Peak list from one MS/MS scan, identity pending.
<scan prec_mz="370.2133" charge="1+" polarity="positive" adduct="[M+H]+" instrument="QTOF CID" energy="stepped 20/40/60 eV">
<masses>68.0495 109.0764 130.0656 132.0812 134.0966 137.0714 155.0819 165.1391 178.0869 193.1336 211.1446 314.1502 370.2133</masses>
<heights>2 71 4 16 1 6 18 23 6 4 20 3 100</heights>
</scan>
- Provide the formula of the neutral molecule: C21H27N3O3
- What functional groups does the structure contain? carboxylic acid, amide, benzene ring, pyrazole
- Structural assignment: Cc1nn(CC(C)C)c(C)c1CC(=O)N1Cc2ccccc2CC1C(=O)O
